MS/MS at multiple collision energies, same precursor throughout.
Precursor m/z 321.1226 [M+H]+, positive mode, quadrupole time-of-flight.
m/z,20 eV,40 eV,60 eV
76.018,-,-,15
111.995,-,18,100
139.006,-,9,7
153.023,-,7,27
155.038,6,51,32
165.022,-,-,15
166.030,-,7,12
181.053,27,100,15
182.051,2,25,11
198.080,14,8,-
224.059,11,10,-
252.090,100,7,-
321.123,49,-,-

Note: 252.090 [C12H15ClN3O+] is the top peak at low CE, replaced by 111.995 [C5H3ClN+] once the energy is high.
Label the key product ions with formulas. 252.090 C12H15ClN3O+, 224.059 C10H11ClN3O+, 198.080 C9H13ClN3+, 181.053 C9H10ClN2+, 155.038 C7H8ClN2+, 153.023 C7H6ClN2+, 111.995 C5H3ClN+, 76.018 C5H2N+. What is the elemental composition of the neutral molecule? C14H17ClN6O. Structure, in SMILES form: O=C(CCn1ccnn1)N1CCN(c2ccc(Cl)cn2)CC1.
